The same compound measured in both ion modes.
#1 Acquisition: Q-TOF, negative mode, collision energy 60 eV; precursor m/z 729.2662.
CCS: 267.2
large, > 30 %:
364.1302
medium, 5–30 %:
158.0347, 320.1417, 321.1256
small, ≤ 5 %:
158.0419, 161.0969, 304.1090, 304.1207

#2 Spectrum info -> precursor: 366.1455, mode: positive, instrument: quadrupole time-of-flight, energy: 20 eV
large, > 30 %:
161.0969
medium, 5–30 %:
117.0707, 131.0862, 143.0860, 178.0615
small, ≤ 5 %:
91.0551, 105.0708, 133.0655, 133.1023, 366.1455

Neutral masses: 365.1367 from 729.2662 as [2M-H]-, 365.1382 from 366.1455 as [M+H]+.
What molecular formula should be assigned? C20H19N3O4. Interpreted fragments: from the [2M-H]- precursor, 364.1302 C20H18N3O4-, 321.1256 C19H17N2O3-, 320.1417 C19H18N3O2-, 304.1090 C18H14N3O2-, 158.0347 C8H4N3O-. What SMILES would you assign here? O=C(Nc1ccc(-c2noc(=O)[nH]2)cc1)C1(c2ccccc2)CCOCC1. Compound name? N-[4-(5-oxo-4,5-dihydro-1,2,4-oxadiazol-3-yl)phenyl]-4-phenyloxane-4-carboxamide.
